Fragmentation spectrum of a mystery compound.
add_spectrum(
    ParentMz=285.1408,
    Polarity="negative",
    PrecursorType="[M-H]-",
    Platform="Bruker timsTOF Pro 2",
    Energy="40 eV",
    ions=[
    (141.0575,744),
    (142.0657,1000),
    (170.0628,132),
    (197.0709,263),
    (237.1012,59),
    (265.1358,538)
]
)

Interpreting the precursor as [M-H]- gives M = 285.1408 + 1.0073, i.e. 286.1481 Da.
Formula: C17H19FN2O, -0.2 ppm, RDBE 9 (one of 22 candidates at 10 ppm).
The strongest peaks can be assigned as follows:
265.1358 C17H17N2O-, loss of hydrogen fluoride (FH)
170.0628 C11H8NO-, loss of C6H10FN
142.0657 C10H8N-, loss of C7H10FNO
141.0575 C10H7N-, loss of C7H11FNO
This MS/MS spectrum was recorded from O=C(c1ccc(-c2ccccc2)[nH]1)N1CCCC(CF)C1, which has the formula C17H19FN2O.
Stereochemistry: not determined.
